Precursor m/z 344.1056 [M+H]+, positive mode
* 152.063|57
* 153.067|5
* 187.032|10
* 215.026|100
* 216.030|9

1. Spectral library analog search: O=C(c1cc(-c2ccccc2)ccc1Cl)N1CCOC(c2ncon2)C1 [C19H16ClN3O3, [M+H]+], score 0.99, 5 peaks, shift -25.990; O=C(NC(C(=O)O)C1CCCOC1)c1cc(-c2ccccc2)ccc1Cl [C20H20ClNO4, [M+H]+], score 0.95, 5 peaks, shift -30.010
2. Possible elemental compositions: C19H18ClNO3 (+2.3 ppm), C12H20F2NO6P (-3.8 ppm), C12H20F3N3OS2 (-4.9 ppm); 80 CHNOPSFCl formulas within 10 ppm
3. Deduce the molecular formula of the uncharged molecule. C19H18ClNO3
4. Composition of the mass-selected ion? C19H19ClNO3+
5. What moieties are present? carboxylic acid, amide, benzene ring, aryl chloride
6. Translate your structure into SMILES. O=C(NC(CC1CC1)C(=O)O)c1cc(-c2ccccc2)ccc1Cl
7. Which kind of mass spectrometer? Bruker timsTOF Pro 2
8. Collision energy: 40 eV
9. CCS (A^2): 179.6
